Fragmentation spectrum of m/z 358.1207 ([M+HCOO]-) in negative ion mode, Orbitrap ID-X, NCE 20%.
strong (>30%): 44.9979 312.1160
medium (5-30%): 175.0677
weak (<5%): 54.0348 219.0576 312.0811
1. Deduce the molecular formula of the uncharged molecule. C17H16FN3O2
2. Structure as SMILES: Cn1nc(-c2ccc(F)cc2)cc1C(=O)NCCc1ccoc1
